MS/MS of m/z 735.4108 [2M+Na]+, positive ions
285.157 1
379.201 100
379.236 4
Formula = C21H28N2O3
Smiles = O=C(C1CCCN(C(=O)C2CC2)C1)N1CCC(Oc2ccccc2)CC1
Instrument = Bruker timsTOF Pro 2
Collision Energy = 60 eV
Ccs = 277.9
